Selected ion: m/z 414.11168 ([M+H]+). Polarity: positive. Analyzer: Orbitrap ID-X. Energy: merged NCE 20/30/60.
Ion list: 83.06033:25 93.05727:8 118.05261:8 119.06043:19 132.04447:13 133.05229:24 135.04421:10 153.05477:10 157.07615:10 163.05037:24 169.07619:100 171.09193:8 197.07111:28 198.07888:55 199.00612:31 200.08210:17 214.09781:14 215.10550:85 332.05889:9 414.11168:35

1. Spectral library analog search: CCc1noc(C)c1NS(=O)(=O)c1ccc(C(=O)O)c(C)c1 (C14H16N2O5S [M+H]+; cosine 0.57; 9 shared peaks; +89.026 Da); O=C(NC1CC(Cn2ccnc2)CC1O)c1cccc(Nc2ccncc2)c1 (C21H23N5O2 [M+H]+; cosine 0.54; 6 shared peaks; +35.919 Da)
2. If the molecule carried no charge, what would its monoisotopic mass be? 413.1045
3. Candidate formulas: C20H19N3O5S (-0.3 ppm), C18H21FNO7P (+1.1 ppm), C11H19F4N3O9 (-3.2 ppm), C13H22ClF5N3O2P (-3.5 ppm), C14H24ClN3O7S (+5.0 ppm); 100 CHNOPSFCl formulas within 5 ppm
4. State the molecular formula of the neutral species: C20H19N3O5S
5. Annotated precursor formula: C20H20N3O5S+
6. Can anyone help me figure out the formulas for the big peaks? 214.09781 C12H12N3O+, 200.08210 C11H10N3O+, 199.00612 C8H7O4S+, 197.07111 C12H9N2O+, 169.07619 C11H9N2+, 157.07615 C10H9N2+, 135.04421 C8H7O2+, 83.06033 C4H7N2+
7. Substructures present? ester; methoxy; aniline nitrogen; sulfonamide; benzene ring
8. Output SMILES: c1(Cc2nc(C3CC3)no2)ccccc1NS(=O)(=O)c1ccc(C(=O)OC)cc1
